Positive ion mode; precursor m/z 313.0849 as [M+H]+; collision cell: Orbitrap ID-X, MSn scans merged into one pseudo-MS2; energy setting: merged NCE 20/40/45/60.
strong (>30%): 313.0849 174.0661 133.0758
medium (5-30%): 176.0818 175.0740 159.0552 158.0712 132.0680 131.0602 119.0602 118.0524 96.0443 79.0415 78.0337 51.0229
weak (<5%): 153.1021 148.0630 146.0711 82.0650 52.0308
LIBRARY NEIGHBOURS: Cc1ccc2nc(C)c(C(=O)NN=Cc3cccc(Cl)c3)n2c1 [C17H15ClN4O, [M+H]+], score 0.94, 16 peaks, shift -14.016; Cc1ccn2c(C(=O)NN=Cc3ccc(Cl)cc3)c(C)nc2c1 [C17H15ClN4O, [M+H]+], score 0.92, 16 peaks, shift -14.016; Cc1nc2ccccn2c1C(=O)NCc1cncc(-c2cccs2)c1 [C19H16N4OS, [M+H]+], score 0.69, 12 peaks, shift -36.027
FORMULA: C16H13ClN4O
SMILES: Cc1nc2ccccn2c1C(=O)NN=Cc1ccccc1Cl
